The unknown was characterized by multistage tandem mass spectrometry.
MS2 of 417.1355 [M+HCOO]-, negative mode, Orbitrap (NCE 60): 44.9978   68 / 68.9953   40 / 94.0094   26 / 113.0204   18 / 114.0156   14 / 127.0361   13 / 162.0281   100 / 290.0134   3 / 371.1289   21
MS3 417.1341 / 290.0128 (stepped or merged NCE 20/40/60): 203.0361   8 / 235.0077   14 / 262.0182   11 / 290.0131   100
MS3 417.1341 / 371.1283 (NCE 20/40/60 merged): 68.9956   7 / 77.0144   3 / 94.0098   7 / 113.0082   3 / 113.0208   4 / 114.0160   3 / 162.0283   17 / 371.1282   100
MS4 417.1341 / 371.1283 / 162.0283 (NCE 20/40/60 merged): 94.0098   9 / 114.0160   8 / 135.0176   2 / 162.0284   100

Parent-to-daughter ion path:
C18H18F5N4O2-, minus CH2O2 gives C17H16F5N4-, minus C12H13F2N gives C5H3F3N3-
What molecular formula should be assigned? C17H17F5N4
Candidate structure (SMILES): Fc1ccc(CN2CCC(Nc3ccc(C(F)(F)F)nn3)CC2)cc1F
